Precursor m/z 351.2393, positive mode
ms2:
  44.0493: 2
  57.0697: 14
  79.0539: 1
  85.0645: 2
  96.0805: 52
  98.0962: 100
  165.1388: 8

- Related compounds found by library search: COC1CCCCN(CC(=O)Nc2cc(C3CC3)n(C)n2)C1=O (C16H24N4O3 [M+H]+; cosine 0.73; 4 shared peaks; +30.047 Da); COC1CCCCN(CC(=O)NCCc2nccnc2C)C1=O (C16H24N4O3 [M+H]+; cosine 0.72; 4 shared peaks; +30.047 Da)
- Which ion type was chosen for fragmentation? [M+H]+
- Formula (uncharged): C18H30N4O3
- Ring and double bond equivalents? 6
- Annotated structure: Cc1noc(C2CC(O)CN2CC2CCN(C(=O)CC(C)C)CC2)n1
- Instrument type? Orbitrap ID-X
- Collision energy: 60% (normalized)
